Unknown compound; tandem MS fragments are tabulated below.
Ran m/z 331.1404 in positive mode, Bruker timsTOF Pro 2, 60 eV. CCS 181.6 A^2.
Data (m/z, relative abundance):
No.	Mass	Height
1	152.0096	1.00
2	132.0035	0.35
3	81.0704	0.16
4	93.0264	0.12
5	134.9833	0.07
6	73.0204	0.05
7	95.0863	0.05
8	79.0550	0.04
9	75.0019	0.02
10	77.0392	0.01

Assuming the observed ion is [M+H]+, M is 331.1404 - 1.0073 = 330.1331 Da.
Formula: C14H20F2N4OS, +1.6 ppm, RDBE 6 (one of 56 candidates at 10 ppm).
Can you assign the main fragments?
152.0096 C3H4F2N3S+, loss of C11H17NO
134.9833 C3HF2N2S+, loss of C11H20N2O
95.0863 C7H11+, loss of C7H10F2N4OS
81.0704 C6H9+, loss of C8H12F2N4OS
Portions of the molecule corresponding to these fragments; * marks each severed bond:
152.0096 *Nc1nnc(C(F)F)s1
134.9833 *c1nnc(C(F)F)s1
So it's CC1(C)C2CCC1(C)C(NC(=O)Nc1nnc(C(F)F)s1)C2, which fits C14H20F2N4OS.
